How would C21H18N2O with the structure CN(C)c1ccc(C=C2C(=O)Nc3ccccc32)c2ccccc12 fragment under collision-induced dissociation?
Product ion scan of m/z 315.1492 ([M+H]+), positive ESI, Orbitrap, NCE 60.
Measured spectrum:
[154.0652]=19  [155.0730]=16  [157.0887]=16  [167.0731]=10
[168.0809]=10  [243.1047]=13  [257.1080]=16  [268.1001]=13
[270.0919]=23  [271.1238]=24  [272.1314]=19  [283.1238]=100
[284.0954]=16  [285.1029]=15  [299.1187]=93  [300.1266]=29
